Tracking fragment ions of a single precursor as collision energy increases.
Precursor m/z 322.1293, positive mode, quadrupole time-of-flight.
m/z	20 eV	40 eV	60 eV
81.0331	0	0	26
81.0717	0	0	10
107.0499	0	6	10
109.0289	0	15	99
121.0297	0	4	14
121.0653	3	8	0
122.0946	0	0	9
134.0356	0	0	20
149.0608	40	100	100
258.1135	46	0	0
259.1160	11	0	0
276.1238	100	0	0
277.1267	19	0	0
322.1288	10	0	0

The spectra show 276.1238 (C15H18NO4+) as the strongest signal at low energy, with 149.0608 (C9H9O2+) taking its place at high energy.
ADDUCT: [M+H]+
FRAGMENTS: 276.1238 C15H18NO4+; 258.1135 C15H16NO3+; 149.0608 C9H9O2+; 134.0356 C8H6O2+; 121.0297 C7H5O2+; 109.0289 C6H5O2+; 81.0331 C5H5O+
FORMULA: C16H19NO6
SMILES: CC1Oc2ccccc2OC1C(=O)NC1(C(=O)O)CCOCC1
